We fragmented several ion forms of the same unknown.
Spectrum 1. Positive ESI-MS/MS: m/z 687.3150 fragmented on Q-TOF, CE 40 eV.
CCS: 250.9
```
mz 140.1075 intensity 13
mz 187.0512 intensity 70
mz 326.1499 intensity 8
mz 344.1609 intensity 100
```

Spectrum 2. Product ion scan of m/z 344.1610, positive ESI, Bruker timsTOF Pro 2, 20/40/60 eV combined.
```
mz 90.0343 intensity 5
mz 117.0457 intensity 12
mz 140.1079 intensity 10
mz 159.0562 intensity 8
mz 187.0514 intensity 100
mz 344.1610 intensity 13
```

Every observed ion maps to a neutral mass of 343.1539 from 687.3150 as [2M+H]+; 343.1537 from 344.1610 as [M+H]+.
Formula: C18H21N3O4
Fragments: from the [M+H]+ precursor, 187.0514 C10H7N2O2+; 159.0562 C9H7N2O+; 140.1079 C8H14NO+; 117.0457 C7H5N2+; 90.0343 C6H4N+
Smiles: Cc1nc(-c2cccc(C(=O)N3CCCCC3CCC(=O)O)c2)no1
